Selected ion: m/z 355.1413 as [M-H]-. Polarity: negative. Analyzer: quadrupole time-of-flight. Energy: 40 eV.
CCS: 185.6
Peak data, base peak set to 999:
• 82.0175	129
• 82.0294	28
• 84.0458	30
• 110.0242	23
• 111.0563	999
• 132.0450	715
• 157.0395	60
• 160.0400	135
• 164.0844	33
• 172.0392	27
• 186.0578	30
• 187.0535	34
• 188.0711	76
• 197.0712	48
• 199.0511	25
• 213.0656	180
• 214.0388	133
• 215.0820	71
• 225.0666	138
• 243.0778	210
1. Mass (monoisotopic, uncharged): 356.1485
2. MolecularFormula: C18H20N4O4
3. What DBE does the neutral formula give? 11
4. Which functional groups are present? amide, benzene ring, pyrazole
5. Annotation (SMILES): CCn1cc(OC2COCC2NC(=O)c2ccc3nc(C)oc3c2)cn1
